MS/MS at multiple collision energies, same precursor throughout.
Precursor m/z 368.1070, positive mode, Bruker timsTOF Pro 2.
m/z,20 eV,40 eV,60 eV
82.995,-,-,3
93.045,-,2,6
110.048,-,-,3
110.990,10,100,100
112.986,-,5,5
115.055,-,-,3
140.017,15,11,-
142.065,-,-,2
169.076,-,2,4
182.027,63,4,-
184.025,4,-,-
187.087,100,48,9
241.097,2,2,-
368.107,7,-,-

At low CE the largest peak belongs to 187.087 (C11H11N2O+); by high CE, 110.990 (C5H3OS+) is largest.
Adduct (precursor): [M+H]+. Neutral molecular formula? C19H17N3O3S. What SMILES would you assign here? O=C(CCNC(=O)c1cccs1)Nc1cccnc1Oc1ccccc1. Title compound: N-(2-phenoxypyridin-3-yl)-3-[(thiophen-2-yl)formamido]propanamide.
